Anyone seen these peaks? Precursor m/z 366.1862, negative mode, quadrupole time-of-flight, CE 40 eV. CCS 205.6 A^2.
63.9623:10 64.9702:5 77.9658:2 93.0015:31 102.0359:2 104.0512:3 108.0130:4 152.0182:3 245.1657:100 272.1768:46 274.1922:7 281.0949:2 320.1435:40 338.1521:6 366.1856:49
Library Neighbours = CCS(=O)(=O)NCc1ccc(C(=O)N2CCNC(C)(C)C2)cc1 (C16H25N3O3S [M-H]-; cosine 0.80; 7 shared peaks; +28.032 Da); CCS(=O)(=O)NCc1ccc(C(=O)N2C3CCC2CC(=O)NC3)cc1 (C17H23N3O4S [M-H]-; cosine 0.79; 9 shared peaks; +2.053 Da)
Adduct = [M-H]-
Neutral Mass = 367.1930
Formula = C18H29N3O3S
Precursor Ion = C18H28N3O3S-
Smiles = CCS(=O)(=O)NCc1ccc(C(=O)NC2CN(C(C)C)CC2C)cc1
Name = 4-(ethanesulfonamidomethyl)-N-[4-methyl-1-(propan-2-yl)pyrrolidin-3-yl]benzamide
